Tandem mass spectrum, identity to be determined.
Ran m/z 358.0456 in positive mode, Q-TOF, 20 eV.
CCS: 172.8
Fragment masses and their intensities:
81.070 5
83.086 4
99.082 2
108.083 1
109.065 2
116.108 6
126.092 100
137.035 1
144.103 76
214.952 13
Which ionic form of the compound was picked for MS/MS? [M+H]+
Best-fit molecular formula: C15H17BrFNO3
2D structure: O=C(NC1COc2cc(F)c(Br)cc21)C1(O)CCCCC1
Substance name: N-(5-bromo-6-fluoro-2,3-dihydro-1-benzofuran-3-yl)-1-hydroxycyclohexane-1-carboxamide
